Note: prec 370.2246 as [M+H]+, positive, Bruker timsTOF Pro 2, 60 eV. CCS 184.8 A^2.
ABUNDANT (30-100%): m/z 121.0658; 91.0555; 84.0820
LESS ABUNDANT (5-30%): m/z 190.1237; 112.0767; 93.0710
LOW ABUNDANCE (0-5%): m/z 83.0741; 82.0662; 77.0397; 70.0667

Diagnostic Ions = 91.0555 = benzyl/tropylium, 77.0397 = phenyl, 70.0667 = pyrrolinium (proline/pyrrolidine immonium)
Formula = C20H27N5O2
Rdbe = 10
Smiles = Cc1nc2n(n1)CC(NCc1ccccc1OCC(=O)N1CCCC1)CC2
